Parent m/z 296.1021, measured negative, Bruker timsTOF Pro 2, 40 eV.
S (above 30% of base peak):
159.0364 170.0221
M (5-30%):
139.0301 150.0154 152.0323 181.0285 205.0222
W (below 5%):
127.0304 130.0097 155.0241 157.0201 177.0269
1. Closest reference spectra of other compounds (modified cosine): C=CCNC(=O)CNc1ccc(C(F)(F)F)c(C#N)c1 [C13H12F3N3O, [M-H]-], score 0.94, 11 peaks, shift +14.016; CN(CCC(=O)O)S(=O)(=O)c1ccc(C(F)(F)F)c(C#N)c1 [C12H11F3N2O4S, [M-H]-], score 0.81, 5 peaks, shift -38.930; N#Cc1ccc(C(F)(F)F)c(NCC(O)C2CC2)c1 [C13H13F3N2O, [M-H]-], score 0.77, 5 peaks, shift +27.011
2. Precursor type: [M-H]-
3. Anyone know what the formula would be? C14H14F3N3O
4. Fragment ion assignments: 205.0222 C10H3F2N2O-; 177.0269 C9H3F2N2-; 170.0221 C8H3F3N-; 159.0364 C9H4FN2-; 150.0154 C8H2F2N-; 139.0301 C9H3N2-; 130.0097 C8HFN-; 127.0304 C8H3N2-
5. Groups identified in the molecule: amide, aniline nitrogen, nitrile, benzene ring, trifluoromethyl
6. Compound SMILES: N#Cc1cc(NCC(=O)NCC2CC2)ccc1C(F)(F)F
7. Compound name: 2-{[3-cyano-4-(trifluoromethyl)phenyl]amino}-N-(cyclopropylmethyl)acetamide
